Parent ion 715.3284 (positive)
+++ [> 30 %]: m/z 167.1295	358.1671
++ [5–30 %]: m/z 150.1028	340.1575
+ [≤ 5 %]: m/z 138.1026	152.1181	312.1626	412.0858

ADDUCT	[2M+H]+
FORMULA	C18H20FN5O2
FRAGMENTS	358.1671 C18H21FN5O2+, 167.1295 C8H15N4+, 150.1028 C8H12N3+
GROUPS	amide; lactam; benzene ring; aryl fluoride
SMILES	O=C1CC(C(=O)NCc2nnc3n2CCCCC3)c2ccc(F)cc2N1
INSTRUMENT	Bruker timsTOF Pro 2
COLLISION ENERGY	60 eV
CCS	241.7
